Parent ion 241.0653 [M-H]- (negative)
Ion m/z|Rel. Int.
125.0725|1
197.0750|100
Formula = C10H14N2O3S
Fragments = 197.0750 C9H13N2OS-
Smiles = CC(C)(C)C(=O)Nc1nc(CC(=O)O)cs1
Instrument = Orbitrap ID-X
Collision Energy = NCE 15
